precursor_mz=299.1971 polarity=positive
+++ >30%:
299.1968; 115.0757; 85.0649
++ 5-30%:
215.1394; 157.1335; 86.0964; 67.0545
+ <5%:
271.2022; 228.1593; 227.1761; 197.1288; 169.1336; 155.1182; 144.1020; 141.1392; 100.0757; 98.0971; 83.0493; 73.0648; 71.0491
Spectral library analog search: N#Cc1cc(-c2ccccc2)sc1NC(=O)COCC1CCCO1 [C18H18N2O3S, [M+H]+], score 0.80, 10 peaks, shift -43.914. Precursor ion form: [M+H]+. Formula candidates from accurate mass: C15H26N2O4 (+1.9 ppm), C18H25F3 (-3.4 ppm), C16H27FN2S (+6.5 ppm), C8H23FN8O3 (+7.1 ppm), C15H27ClN4 (-8.7 ppm); 15 CHNOPSFCl formulas within 10 ppm. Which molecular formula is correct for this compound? C15H26N2O4. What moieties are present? amide, lactam, piperazine. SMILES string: CC1C(C)N(C(=O)COCC2CCCO2)C(C)C(=O)N1C. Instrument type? Bruker timsTOF Pro 2. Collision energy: 20/40/60 eV combined. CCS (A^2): 171.9.
